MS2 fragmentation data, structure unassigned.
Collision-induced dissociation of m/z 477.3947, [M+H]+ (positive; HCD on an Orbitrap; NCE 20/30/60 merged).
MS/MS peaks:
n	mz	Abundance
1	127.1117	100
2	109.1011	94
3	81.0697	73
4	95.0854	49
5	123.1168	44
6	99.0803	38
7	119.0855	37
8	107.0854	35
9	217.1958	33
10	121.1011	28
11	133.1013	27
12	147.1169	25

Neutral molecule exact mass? 476.3866
Annotate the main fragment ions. 127.1117 C8H15O+, 123.1168 C9H15+, 109.1011 C8H13+, 95.0854 C7H11+, 81.0697 C6H9+
Formula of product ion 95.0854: C7H11+
Write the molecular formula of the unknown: C30H52O4
Which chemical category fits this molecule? Lipids and lipid-like molecules > Prenol lipids > Terpene glycosides
Predicted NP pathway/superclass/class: Terpenoids; Triterpenoids; Dammarane and Protostane triterpenoids
Contained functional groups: alcohol, steroid-type tetracycle
Canonical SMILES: CC1(C)CCCC(C)(C2CCC3(C)C2C(O)CC2C4(C)CCC(O)C(C)(C)C4C(O)CC23C)O1
Give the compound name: Panaxatriol
Taxa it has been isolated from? Panax ginseng
